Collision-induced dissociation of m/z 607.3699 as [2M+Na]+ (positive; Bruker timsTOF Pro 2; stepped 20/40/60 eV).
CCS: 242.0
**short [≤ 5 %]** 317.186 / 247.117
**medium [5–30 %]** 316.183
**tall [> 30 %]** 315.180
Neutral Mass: 292.1899
Formula: C15H24N4O2
Rdbe: 6
Groups: urea, piperidine
Smiles: CN(C)C(=O)N1CCC(c2nc(C3CC3(C)C)no2)CC1
